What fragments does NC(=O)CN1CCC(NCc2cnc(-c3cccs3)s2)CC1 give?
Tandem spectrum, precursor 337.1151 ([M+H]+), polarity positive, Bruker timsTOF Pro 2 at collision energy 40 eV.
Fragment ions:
179.994:100 159.067:18 181.991:10 187.098:5 70.995:4 230.103:4 110.007:3 208.110:3 136.022:2
